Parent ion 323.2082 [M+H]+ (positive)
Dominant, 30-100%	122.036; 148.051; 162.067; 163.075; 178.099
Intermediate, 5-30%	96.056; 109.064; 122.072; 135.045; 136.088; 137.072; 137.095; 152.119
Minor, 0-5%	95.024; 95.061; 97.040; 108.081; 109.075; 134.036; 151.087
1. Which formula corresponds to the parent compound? C16H26N4O3
2. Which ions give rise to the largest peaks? 178.099 C9H12N3O+; 162.067 C8H8N3O+; 152.119 C8H14N3+; 135.045 C8H7O2+; 122.036 C5H4N3O+
3. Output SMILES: O=C(NCC1(CCO)CCOC1)Nc1cnc(C(C)(C)C)nc1
4. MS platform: Bruker timsTOF Pro 2
5. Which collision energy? 60 eV
6. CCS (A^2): 183.5
